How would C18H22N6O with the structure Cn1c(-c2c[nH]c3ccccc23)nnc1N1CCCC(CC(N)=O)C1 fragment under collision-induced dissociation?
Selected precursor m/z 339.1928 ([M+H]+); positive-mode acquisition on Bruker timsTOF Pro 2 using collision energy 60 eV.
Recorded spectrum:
m/z 79.0548 [7], 81.0704 [8], 117.0577 [16], 130.0654 [7], 131.0615 [16], 142.0529 [100], 170.0735 [7], 172.0872 [10], 197.0834 [6], 212.0935 [32], 214.1090 [16], 225.1125 [7], 226.1091 [40], 238.1105 [5], 250.1092 [7], 252.1245 [14], 266.1405 [18].
CCS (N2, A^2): 182.8
